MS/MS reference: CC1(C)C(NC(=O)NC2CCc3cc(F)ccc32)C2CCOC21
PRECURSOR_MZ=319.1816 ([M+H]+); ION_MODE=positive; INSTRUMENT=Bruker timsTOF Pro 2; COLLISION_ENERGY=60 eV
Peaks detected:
135.061: 100, 133.045: 36, 115.055: 71, 109.045: 38, 95.085: 2, 91.054: 5, 83.029: 3, 79.054: 3
Collision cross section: 172.8
